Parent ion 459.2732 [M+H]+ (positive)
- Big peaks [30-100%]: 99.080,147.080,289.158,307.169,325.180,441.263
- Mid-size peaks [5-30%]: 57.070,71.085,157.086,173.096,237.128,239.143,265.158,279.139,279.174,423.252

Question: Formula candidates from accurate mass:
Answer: C16H31F5N10 (+1.3 ppm), C27H38O6 (-2.0 ppm), C21H36F2N6OS (+4.3 ppm); 55 CHNOPSFCl formulas within 5 ppm
Question: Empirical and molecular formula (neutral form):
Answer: C27H38O6
Question: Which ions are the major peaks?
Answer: 441.263 C27H37O5+, 325.180 C21H25O3+, 307.169 C21H23O2+, 289.158 C21H21O+, 279.174 C20H23O+, 147.080 C10H11O+, 99.080 C6H11O+, 57.070 C4H9+
Question: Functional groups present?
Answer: ester, ketone, alcohol, steroid-type tetracycle
Question: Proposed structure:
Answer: CC(C)(C)CC(=O)OCC(=O)C1(O)CCC2C3CCC4=CC(=O)C=CC4(C)C3C(O)CC21C
Question: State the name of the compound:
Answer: prednisolone tebutate
Question: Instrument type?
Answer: Orbitrap ID-X
Question: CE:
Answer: NCE 15
